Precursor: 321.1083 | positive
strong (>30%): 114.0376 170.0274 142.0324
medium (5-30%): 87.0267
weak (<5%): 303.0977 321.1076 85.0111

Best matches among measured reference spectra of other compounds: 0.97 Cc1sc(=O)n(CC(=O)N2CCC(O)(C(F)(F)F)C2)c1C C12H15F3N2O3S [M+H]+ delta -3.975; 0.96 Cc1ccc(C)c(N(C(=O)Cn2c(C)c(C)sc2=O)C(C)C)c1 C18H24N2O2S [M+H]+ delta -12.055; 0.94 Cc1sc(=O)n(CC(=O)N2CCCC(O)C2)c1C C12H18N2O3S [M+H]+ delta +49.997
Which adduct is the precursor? [M+H]+
What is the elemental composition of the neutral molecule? C13H18F2N2O3S
Compute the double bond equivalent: 5
Groups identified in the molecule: amide, alcohol, thiazole
Assigned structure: Cc1sc(=O)n(CC(=O)NC2CCCC(F)(F)C2O)c1C
Identity: rac-N-[(1R,2S)-3,3-difluoro-2-hydroxycyclohexyl]-2-(4,5-dimethyl-2-oxo-2,3-dihydro-1,3-thiazol-3-yl)acetamide
Which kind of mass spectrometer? Bruker timsTOF Pro 2
Which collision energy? stepped 20/40/60 eV
Collision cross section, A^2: 170.2
